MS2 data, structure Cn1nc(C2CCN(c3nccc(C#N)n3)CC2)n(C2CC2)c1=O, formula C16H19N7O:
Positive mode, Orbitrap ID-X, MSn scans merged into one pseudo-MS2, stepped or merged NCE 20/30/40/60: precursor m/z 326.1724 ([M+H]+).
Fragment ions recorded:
tall [above 30% of base peak]: 122.035 [C5H4N3O+] / 131.035 [C6H3N4+] / 159.066 [C8H7N4+] / 185.082 [C10H9N4+] / 326.172 [C16H20N7O+]
medium [5-30%]: 53.013 / 65.038 [C5H5+] / 95.024 [C4H3N2O+] / 133.051 [C6H5N4+] / 138.066 [C6H8N3O+] / 180.113 [C9H14N3O+] / 187.098 [C10H11N4+]
